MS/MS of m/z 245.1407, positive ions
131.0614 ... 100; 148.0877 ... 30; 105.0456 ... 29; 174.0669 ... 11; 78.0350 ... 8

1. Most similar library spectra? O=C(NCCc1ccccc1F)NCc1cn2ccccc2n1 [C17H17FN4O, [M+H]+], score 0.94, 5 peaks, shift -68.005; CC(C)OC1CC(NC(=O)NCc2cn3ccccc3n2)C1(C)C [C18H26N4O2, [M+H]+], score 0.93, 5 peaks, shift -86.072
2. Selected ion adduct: [M+H]+
3. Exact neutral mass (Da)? 244.1324
4. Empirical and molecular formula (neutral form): C13H16N4O
5. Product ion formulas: 174.0669 C9H8N3O+, 148.0877 C8H10N3+, 131.0614 C8H7N2+, 78.0350 C5H4N+
6. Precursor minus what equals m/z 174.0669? C4H9N
7. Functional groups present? urea; pyridine; imidazole
8. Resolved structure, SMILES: C=C(C)CNC(=O)NCc1cn2ccccc2n1
9. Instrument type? Bruker timsTOF Pro 2
10. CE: 20/40/60 eV combined
